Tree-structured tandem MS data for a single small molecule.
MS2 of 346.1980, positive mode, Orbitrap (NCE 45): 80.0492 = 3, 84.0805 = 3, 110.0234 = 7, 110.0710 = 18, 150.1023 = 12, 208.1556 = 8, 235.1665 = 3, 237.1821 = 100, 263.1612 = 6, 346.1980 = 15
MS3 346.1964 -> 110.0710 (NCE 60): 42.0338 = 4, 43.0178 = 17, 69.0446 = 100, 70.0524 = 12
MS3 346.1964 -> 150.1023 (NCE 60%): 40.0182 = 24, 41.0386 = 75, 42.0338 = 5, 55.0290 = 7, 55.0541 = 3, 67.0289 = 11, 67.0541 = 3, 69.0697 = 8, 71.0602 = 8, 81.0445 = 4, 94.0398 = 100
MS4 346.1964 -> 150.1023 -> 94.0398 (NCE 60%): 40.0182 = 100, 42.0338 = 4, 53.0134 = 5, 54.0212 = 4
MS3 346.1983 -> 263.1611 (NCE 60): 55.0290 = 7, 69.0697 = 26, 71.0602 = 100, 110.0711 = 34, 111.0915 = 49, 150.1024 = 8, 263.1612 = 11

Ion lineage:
C16H24N7O2+ -(C4H5NO)-> C12H19N6O+
The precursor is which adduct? [M+H]+. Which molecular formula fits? C16H23N7O2. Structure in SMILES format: n1c(N(C)C)nc(CNC(=O)c2cnoc2C)nc1N1CCCCC1.
